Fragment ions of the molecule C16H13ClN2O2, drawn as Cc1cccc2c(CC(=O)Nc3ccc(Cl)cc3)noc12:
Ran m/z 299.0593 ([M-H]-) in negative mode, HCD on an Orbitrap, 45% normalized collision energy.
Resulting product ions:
{116.050, 12} <C8H6N->
{132.045, 6} <C8H6NO->
{145.053, 5}
{146.061, 100} <C9H8NO->
{172.040, 3} <C10H6NO2->
{299.059, 10} <C16H12ClN2O2->
